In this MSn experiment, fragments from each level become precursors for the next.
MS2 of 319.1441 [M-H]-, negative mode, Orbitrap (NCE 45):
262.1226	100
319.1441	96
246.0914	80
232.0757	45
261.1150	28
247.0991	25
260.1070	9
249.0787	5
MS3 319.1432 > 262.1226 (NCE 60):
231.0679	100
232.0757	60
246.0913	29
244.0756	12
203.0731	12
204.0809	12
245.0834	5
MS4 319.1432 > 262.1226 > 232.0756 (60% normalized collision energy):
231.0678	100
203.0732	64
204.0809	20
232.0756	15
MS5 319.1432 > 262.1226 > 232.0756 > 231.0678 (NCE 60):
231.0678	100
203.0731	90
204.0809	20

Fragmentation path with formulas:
C20H19N2O2- -(C2H3NO)-> C18H16NO- -(C2H6)-> C16H10NO- -(H)-> C16H9NO-
- Suggest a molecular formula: C20H20N2O2
- Structure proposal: COc1cccc(-c2[nH]c3ccccc3c2C2CCC(=O)N2C)c1
